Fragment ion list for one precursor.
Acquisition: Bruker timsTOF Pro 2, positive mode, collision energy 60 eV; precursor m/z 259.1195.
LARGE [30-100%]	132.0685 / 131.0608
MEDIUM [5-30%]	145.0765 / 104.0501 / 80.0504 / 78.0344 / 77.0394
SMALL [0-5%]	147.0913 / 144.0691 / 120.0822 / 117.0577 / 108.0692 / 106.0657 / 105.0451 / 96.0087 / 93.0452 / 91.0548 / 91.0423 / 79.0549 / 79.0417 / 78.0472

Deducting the [M+H]+ adduct from the precursor gives 259.1195 - 1.0073 = 258.1122 Da.
Tolerance 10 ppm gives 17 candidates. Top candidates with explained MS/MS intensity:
C13H14N4O2 +2.1 ppm, 90%
C11H19N2O3P -4.3 ppm, 57%
C8H15ClN8 +5.4 ppm, 53%
Fragment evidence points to C13H14N4O2; deviation +2.1 ppm, 9 rings plus double bonds.
Subformula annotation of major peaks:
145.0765 C9H9N2+, loss of C4H6N2O2
132.0685 C8H8N2+, loss of C5H7N2O2
131.0608 C8H7N2+, loss of C5H8N2O2
108.0692 C6H8N2+, loss of C7H7N2O2
104.0501 C7H6N+, loss of C6H9N3O2
91.0423 C6H5N+, loss of C7H10N3O2
80.0504 C5H6N+, loss of C8H9N3O2
79.0417 C5H5N+, loss of C8H10N3O2
78.0344 C5H4N+, loss of C8H11N3O2
Cleavage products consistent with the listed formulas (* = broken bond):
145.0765 *C(c1nccc(C)n1)C1CC1
132.0685 *c1ccnc(C(*)C2CC2)n1
131.0608 *c1ccnc(C(*)C2CC2)n1
108.0692 *C(*)c1nccc(C)n1
Conclusion: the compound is Cc1ccnc(C(NC(=O)c2ccon2)C2CC2)n1, formula C13H14N4O2.
